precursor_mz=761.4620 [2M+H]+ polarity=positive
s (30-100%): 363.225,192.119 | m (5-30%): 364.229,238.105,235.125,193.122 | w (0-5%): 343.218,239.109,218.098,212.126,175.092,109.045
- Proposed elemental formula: C21H30F2N2O2
- Which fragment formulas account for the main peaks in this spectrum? 343.218 C21H28FN2O+, 192.119 C12H15FN+, 175.092 C12H12F+
- Putative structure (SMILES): CCC1(O)CCC(NC(=O)N2CCC(C(F)c3ccccc3F)CC2)CC1
- MS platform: Bruker timsTOF Pro 2
- Which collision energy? 60 eV
- Collision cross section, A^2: 289.0
